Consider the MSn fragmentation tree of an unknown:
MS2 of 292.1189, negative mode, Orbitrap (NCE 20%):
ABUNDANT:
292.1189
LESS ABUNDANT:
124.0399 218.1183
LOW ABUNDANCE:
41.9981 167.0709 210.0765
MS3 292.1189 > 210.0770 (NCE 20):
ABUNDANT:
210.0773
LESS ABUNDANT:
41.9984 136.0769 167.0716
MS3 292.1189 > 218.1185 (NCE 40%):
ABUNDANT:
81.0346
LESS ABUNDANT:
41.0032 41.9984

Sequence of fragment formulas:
C15H18NO5- -(C5H6O)-> C10H12NO4-
C15H18NO5- -(C2H2O3)-> C13H16NO2-
- Adduct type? [M-H]-
- What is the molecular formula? C15H19NO5
- Structure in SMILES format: C1CC(NC(=O)c2cc(C)co2)CC2(CC(C(=O)O)C2)O1
